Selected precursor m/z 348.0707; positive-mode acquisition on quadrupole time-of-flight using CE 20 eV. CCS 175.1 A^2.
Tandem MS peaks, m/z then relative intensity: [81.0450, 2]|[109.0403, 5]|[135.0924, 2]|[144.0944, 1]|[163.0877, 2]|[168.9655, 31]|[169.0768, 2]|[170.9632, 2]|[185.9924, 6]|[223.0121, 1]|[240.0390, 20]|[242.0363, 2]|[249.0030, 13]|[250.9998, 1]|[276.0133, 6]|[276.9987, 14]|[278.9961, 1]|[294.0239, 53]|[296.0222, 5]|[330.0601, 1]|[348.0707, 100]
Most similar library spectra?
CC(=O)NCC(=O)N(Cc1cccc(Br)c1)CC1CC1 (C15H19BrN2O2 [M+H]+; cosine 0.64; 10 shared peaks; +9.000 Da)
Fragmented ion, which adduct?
[M+H]+
Formula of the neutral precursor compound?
C16H18BrN3O
Resolved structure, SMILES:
O=C(Cc1ccn[nH]1)N(Cc1cccc(Br)c1)CC1CC1
